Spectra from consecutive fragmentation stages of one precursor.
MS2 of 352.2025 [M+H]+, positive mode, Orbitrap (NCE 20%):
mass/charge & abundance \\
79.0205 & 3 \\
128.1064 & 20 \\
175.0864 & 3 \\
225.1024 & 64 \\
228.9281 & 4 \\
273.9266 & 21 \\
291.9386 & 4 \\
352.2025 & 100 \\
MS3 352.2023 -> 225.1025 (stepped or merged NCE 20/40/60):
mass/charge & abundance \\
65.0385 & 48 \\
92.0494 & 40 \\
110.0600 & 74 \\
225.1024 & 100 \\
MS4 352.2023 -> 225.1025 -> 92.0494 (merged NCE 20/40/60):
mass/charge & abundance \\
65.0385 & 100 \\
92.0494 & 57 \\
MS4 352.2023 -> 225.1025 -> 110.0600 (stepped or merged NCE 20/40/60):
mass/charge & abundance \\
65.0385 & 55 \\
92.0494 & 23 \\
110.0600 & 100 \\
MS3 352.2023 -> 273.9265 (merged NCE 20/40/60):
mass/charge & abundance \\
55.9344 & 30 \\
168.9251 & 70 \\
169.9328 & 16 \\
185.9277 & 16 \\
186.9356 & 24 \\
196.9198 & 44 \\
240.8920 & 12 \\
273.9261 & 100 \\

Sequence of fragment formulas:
C21H26N3O2+ -(C7H13NO)-> C14H13N2O+ -(C8H7NO)-> C6H6N+
C21H26N3O2+ -(C7H13NO)-> C14H13N2O+ -(C8H5N)-> C6H8NO+
{"formula": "C21H25N3O2", "smiles": "O=C(Nc1cc(Cc2ccccn2)ccc1C)N1CCOC2(CCC2)C1"}
